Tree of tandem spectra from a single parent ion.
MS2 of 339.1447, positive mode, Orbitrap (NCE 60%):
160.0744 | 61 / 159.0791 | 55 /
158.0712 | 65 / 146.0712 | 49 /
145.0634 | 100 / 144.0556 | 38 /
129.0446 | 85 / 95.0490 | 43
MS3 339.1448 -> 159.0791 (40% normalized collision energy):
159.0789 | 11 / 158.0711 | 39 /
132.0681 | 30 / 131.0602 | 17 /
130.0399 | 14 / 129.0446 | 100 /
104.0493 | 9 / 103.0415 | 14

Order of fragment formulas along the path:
C18H19N4O3+ -(C9H10NO3)-> C9H9N3+
Question: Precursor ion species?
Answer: [M+H]+
Question: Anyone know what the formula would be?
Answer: C18H18N4O3
Question: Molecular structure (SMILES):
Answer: CCOc1ccccc1OCC(=O)NN=C1N=C(N)c2ccccc21
